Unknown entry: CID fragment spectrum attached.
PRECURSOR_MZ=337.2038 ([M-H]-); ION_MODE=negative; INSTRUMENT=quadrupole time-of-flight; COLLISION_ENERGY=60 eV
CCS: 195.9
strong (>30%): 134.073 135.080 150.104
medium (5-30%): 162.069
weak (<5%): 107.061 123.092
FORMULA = C20H26N4O
SMILES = CC(C)(C)c1ncc(NC(=O)C2CCCN2Cc2ccccc2)cn1
